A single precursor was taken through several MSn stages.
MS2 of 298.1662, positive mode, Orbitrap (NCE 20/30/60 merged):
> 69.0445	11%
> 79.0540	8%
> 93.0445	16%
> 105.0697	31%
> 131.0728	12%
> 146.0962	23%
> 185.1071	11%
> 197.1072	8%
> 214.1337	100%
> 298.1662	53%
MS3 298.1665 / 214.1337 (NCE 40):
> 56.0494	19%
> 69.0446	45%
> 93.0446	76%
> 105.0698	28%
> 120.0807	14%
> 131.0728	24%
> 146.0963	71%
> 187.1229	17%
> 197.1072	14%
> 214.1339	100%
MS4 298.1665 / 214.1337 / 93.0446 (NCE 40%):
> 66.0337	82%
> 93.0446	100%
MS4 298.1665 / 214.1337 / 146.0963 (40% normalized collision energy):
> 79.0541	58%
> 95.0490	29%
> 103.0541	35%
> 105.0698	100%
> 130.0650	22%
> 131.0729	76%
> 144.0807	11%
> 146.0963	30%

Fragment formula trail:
C16H20N5O+, minus C3H4N2O gives C13H16N3+, minus C8H11N gives C5H5N2+
Precursor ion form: [M+H]+. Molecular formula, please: C16H19N5O. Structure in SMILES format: c1(CNc2cnn(-c3cc(C)ccc3C)c2C)noc(C)n1.
